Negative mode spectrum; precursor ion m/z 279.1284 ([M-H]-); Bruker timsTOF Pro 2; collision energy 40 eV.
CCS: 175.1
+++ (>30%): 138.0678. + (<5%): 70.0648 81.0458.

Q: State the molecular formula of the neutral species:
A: C13H20N4OS
Q: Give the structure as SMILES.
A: N(C)(CC=C)C(=O)Nc1nnc(CC2CCCC2)s1
Q: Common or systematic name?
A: 1-[5-(cyclopentylmethyl)-1,3,4-thiadiazol-2-yl]-3-methyl-3-(prop-2-en-1-yl)urea
